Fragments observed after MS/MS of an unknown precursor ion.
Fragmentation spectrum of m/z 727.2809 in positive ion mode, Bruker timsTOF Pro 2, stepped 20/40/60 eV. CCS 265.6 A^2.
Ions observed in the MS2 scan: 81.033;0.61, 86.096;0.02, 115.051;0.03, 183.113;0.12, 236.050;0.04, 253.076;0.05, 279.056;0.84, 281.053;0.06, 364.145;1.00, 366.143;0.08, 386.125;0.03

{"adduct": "[2M+H]+", "precursor_ion": "C32H43N10O6S2+", "fragments": "253.076 C10H13N4O2S+, 183.113 C9H15N2O2+, 115.051 C4H7N2O2+, 81.033 C5H5O+", "formula": "C16H21N5O3S", "rdbe": "9", "groups": "amide, imide, urea, thioether, furan", "smiles": "CC(Sc1nncn1Cc1ccco1)C(=O)NC(=O)NC1CCCC1", "name": "1-cyclopentyl-3-[2-({4-[(furan-2-yl)methyl]-4H-1,2,4-triazol-3-yl}sulfanyl)propanoyl]urea"}
